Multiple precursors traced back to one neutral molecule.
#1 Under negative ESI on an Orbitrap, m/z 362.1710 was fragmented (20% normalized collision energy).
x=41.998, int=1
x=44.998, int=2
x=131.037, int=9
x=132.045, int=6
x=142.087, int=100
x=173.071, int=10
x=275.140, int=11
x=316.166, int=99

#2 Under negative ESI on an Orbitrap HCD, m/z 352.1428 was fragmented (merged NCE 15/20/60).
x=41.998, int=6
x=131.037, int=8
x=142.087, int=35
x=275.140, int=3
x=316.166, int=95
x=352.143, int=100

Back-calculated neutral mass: 317.1728 from 362.1710 as [M+HCOO]-, 317.1734 from 352.1428 as [M+Cl]-.
Candidate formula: C17H23N3O3
Formula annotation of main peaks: from the [M+Cl]- precursor, 316.166 C17H22N3O3-, 142.087 C7H12NO2-, 41.998 CNO-
Structure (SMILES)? Cc1noc(-c2ccccc2)c1NC(=O)NC(C)(C)C(C)(C)O
